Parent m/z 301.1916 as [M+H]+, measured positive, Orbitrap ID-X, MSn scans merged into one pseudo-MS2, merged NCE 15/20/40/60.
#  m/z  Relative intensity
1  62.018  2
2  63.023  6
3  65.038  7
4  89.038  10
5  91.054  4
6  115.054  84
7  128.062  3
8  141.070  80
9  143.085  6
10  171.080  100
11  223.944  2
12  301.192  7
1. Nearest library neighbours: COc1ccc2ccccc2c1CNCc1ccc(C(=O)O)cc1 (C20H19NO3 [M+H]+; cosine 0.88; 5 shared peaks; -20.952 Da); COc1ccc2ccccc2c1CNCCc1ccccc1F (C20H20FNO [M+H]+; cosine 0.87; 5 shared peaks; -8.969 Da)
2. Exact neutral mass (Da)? 300.1838
3. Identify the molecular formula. C18H24N2O2
4. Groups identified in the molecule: methoxy; secondary amine; tertiary amine; benzene ring; morpholine
5. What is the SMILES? COc1ccc2ccccc2c1CNCCN1CCOCC1
